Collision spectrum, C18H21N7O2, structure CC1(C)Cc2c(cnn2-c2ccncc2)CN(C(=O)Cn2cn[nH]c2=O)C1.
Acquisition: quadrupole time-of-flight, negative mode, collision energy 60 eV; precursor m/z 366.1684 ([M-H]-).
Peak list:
High, above 30% of base peak | 96.0207 [C3H2N3O-]
Mid, 5-30% | 68.0259 [C2H2N3-], 93.0458 [C5H5N2-], 124.0146 [C4H2N3O2-]
Low, below 5% | 83.0124, 84.0203 [C2H2N3O-], 158.0714 [C9H8N3-], 188.1190 [C11H14N3-]
CCS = 184.2
